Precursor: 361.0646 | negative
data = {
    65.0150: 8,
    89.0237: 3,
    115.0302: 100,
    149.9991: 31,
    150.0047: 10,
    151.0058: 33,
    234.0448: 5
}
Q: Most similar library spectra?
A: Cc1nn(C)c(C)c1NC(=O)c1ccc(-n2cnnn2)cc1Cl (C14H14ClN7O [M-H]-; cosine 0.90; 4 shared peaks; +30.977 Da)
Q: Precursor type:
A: [M-H]-
Q: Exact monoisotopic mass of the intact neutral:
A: 362.0717
Q: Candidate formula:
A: C15H15ClN6OS
Q: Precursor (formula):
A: C15H14ClN6OS-
Q: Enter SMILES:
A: Cc1cnc(C(C)(C)NC(=O)c2ccc(-n3cnnn3)cc2Cl)s1
Q: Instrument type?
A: Bruker timsTOF Pro 2
Q: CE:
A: 60 eV
Q: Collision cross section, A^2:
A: 186.5
